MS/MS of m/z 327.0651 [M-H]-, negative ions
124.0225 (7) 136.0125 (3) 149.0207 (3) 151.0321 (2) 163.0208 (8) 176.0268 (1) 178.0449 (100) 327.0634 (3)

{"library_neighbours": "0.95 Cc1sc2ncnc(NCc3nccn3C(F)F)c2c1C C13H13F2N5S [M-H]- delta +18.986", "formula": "C12H11F3N6S", "smiles": "C(Nc1ncnc2sc(C)c(C)c12)c1nc(C(F)(F)F)n[nH]1", "instrument": "Bruker timsTOF Pro 2", "collision_energy": "40 eV", "ccs": "245.7"}
